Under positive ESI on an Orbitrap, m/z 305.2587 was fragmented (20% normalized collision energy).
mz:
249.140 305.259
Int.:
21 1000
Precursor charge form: [M+H]+
So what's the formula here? C19H32N2O
Report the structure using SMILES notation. CC(C)(C)c1ccccc1OCCCCCN1CCNCC1
